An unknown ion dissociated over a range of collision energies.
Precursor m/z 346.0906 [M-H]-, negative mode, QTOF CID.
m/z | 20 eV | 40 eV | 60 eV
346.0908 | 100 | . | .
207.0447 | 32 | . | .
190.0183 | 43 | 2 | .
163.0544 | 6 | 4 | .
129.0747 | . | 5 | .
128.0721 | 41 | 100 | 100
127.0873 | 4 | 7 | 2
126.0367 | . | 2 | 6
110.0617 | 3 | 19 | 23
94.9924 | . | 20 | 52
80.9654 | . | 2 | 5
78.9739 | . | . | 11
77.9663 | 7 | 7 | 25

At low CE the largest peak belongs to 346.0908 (C13H20N3O4S2-); by high CE, 128.0721 (C6H10NO2-) is largest.
Which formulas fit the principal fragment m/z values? 207.0447 C6H11N2O4S-, 190.0183 C6H8NO4S-, 128.0721 C6H10NO2-, 110.0617 C6H8NO-, 94.9924 H3N2O2S-, 78.9739 HNO2S-, 77.9663 NO2S-. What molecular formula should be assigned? C13H21N3O4S2. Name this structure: 1-{[2-(5-ethyl-1,3-thiazol-2-yl)ethyl]sulfamoyl}piperidine-3-carboxylic acid. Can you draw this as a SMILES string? CCc1cnc(CCNS(=O)(=O)N2CCCC(C(=O)O)C2)s1.
